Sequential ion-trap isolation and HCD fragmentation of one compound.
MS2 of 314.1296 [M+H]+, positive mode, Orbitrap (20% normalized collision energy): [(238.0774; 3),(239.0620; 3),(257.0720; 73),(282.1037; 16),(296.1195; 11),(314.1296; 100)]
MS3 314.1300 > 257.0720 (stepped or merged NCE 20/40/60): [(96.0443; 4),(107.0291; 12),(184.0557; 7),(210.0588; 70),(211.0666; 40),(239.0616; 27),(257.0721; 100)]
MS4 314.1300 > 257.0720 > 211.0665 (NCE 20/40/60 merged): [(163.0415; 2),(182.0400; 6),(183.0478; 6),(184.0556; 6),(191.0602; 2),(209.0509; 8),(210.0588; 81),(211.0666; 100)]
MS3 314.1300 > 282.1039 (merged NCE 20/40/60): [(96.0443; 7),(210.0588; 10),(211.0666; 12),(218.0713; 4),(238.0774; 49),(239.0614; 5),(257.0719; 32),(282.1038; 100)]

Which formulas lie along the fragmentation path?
C17H17FN3O2+ -(CH4O)-> C16H13FN3O+
formula: C17H16FN3O2
smiles: COCCNC(=O)c1nc2ccccn2c1-c1ccc(F)cc1
